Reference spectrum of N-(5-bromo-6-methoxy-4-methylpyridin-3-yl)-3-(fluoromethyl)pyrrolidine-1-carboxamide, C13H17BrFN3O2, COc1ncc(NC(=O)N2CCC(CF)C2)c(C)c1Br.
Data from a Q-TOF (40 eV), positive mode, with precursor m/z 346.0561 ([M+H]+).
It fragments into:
104.088 | 86 C5H11FN+ / 121.040 | 33 / 130.067 | 36 C6H9FNO+ / 136.063 | 25 C7H8N2O+ / 149.035 | 24 / 164.058 | 54 C8H8N2O2+ /
199.959 | 38 / 210.950 | 24 C7H4BrN2O+ / 227.953 | 722 C7H5BrN2O2+ / 242.976 | 999 C8H8BrN2O2+
